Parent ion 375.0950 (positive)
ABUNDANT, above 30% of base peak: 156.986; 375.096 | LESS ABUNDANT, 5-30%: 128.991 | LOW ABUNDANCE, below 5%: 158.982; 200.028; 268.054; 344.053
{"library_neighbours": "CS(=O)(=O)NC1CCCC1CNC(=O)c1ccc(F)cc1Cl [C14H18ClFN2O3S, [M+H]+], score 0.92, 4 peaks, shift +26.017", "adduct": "[M+H]+", "formula": "C16H20ClFN2O3S", "fragments": "268.054 C13H12ClFNO2+, 200.028 C9H8ClFNO+, 128.991 C6H3ClF+", "smiles": "CN=S1(=O)CCC2(CC1)CN(C(=O)c1ccc(F)cc1Cl)CCO2", "instrument": "Bruker timsTOF Pro 2", "collision_energy": "20/40/60 eV combined", "ccs": "183.3"}
